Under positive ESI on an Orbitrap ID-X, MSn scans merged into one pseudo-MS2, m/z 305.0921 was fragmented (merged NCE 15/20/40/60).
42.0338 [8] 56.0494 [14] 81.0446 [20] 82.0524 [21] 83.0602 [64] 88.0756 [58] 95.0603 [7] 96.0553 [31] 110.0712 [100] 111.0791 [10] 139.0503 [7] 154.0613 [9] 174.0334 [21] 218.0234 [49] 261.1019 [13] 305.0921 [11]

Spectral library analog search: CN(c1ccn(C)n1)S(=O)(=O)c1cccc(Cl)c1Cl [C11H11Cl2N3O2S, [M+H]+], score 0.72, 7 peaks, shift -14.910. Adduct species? [M+H]+. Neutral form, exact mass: 304.0841. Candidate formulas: C10H13F5N2O3 (+0.6 ppm), C10H16N4O5S (+2.2 ppm), C14H16F3O2P (+2.7 ppm); 31 CHNOPSFCl formulas within 5 ppm. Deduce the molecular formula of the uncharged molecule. C10H16N4O5S. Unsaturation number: 5. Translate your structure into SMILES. Cn1nccc1C(NS(=O)(=O)N1CCOCC1)C(=O)O.
